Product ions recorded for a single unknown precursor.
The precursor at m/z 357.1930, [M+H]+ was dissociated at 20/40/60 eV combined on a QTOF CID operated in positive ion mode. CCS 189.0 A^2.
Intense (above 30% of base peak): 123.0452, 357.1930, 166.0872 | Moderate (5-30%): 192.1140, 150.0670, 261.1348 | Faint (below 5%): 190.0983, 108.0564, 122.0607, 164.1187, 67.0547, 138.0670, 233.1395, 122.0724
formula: C19H24N4O3
smiles: Cc1cc(C)c(C(=O)N2CCOC(c3ccnc(N4CCCC4)n3)C2)o1
name: 4-(3,5-dimethylfuran-2-carbonyl)-2-[2-(pyrrolidin-1-yl)pyrimidin-4-yl]morpholine
